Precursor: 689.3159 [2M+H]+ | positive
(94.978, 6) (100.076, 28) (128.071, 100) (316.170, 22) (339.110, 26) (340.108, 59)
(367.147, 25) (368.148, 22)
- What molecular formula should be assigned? C19H21FN2O3
- Substructures: amide, benzene ring, aryl fluoride
- Give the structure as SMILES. CC(=O)NC(C)(C)C(=O)Nc1cccc(COc2cccc(F)c2)c1
- Instrument: Bruker timsTOF Pro 2
- Which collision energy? 40 eV
- CCS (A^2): 238.3
